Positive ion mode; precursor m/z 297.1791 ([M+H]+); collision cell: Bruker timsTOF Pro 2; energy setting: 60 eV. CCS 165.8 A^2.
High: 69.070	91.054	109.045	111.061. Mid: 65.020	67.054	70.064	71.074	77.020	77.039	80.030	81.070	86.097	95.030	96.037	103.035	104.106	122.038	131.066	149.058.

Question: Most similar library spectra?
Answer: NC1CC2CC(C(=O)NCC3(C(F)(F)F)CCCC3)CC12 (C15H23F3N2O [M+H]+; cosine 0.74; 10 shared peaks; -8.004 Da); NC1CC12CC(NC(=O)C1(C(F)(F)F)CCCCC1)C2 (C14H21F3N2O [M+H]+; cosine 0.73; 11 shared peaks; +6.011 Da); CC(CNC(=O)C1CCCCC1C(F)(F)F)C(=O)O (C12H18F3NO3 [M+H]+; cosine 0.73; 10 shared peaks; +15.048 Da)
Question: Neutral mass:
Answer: 296.1712
Question: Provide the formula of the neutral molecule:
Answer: C13H23F3N2O2
Question: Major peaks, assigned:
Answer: 111.061 C7H8F+; 109.045 C7H6F+; 86.097 C5H12N+; 81.070 C6H9+; 77.039 C6H5+; 77.020 C3H3F2+; 69.070 C5H9+; 67.054 C5H7+
Question: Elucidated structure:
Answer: CC(C)C(CO)NC(=O)NC(C1CCCC1)C(F)(F)F
